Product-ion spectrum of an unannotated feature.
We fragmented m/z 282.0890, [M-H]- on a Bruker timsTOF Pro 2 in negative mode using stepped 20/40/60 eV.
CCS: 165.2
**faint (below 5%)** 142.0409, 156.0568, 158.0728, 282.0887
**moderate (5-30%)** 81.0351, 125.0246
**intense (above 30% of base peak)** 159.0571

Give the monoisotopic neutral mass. 283.0957
Neutral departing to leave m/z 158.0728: C6H4O3
What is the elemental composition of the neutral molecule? C15H13N3O3
Calc. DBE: 11
Functional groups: amide, benzene ring, furan
Canonical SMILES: CC(=O)Nc1ccccc1-c1noc(-c2ccoc2C)n1
